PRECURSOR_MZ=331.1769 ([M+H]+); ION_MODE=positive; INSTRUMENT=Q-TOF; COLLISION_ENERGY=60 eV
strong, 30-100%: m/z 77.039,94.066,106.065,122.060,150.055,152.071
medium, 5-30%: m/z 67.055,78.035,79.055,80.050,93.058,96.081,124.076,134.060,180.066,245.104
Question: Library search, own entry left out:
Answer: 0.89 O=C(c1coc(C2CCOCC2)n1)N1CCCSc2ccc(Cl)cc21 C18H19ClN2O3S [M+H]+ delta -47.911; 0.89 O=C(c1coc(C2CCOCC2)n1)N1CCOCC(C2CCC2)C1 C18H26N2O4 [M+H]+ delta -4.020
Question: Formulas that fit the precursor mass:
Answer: C17H22N4O3 (+1.3 ppm), C12H28FN2O5P (-7.2 ppm), C15H21F3N4O (+8.7 ppm); 39 CHNOPSFCl formulas within 10 ppm
Question: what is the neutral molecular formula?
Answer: C17H22N4O3
Question: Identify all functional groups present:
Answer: amide; pyrazole
Question: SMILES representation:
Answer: C(=O)(Nc1ccnn1C(C)C1CC1)c1coc(C2CCOCC2)n1
